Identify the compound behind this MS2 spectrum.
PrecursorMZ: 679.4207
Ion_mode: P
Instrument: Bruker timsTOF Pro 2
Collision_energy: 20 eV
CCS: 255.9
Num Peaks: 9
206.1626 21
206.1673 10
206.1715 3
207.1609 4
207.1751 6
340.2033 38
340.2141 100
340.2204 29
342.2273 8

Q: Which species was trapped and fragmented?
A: [2M+H]+
Q: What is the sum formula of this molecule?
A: C19H25N5O
Q: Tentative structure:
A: Cc1cncc(NC(=O)N(C)CC2CCN(C)C2c2cccnc2)c1
